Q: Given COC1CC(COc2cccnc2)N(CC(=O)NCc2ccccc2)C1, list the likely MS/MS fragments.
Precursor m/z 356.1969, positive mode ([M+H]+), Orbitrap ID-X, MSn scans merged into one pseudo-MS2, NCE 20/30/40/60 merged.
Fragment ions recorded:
strong (>30%): 261.1597 [C15H21N2O2+] 91.0541 [C7H7+]
medium (5-30%): 229.1337 [C14H17N2O+] 224.1031 94.0650 [C6H8N+] 67.0541 [C5H7+] 86.0599 [C4H8NO+] 97.0647 [C6H9O+] 81.0446 [C4H5N2+] 126.0913 [C7H12NO+] 133.0759 [C8H9N2+] 65.0386 [C5H5+] 142.0863 [C7H12NO2+] 96.0443 [C5H6NO+]
weak (<5%): 68.0494 [C4H6N+]
